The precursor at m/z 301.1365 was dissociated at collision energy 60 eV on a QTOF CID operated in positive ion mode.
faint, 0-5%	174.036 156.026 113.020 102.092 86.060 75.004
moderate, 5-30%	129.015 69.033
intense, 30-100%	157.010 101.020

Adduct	[M+H]+
Neutral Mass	300.1285
Formula	C14H18F2N2O3
Fragments	157.010 C7H3F2O2+, 129.015 C6H3F2O+, 101.020 C5H3F2+, 86.060 C4H8NO+, 69.033 C4H5O+
Groups	amide; phenol; benzene ring; aryl fluoride
Smiles	CC(C)NC(=O)CC(C)NC(=O)c1c(O)cc(F)cc1F
Name	3-[(2,4-difluoro-6-hydroxyphenyl)formamido]-N-(propan-2-yl)butanamide
